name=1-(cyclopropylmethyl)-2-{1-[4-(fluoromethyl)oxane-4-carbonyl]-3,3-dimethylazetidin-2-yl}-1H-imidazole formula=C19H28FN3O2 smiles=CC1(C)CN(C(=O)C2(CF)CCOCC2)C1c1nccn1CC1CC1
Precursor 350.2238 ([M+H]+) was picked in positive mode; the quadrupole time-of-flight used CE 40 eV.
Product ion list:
117.0713 8
123.0920 62
135.0919 6
177.1389 100
189.1390 2
